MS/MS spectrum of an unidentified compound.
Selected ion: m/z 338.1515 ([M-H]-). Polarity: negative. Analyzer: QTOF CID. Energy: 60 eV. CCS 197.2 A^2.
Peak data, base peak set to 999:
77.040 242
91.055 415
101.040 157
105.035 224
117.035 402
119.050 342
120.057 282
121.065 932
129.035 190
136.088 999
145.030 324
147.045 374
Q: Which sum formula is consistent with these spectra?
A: C19H21N3O3
Q: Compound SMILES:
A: CC(C)c1ncc(NC(=O)C2CC2c2ccc3c(c2)OCCO3)cn1
